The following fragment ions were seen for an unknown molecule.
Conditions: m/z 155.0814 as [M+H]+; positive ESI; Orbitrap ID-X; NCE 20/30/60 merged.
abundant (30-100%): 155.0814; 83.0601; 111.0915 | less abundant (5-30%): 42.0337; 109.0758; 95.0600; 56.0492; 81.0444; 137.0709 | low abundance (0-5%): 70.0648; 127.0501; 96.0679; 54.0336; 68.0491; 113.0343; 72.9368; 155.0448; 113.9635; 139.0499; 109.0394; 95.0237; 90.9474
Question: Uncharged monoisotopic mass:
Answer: 154.0742
Question: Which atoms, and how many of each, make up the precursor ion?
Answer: C7H11N2O2+
Question: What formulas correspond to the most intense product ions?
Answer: 111.0915 C6H11N2+; 109.0758 C6H9N2+; 95.0600 C5H7N2+; 83.0601 C4H7N2+; 81.0444 C4H5N2+
Question: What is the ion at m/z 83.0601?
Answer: C4H7N2+
Question: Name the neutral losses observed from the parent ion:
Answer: CO2 (carbon dioxide) to 111.0915, CH2O2 (formic acid (or H2O + CO)) to 109.0758, C3H6O2 (C3H6O2 (methyl acetate or propionic acid)) to 81.0444
Question: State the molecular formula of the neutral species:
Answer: C7H10N2O2
Question: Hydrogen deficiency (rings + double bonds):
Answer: 4
Question: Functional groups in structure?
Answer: carboxylic acid, pyrazole
Question: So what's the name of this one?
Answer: 5-ethyl-1-methyl-1H-pyrazole-4-carboxylic acid
Question: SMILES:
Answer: OC(=O)c1cnn(C)c1CC
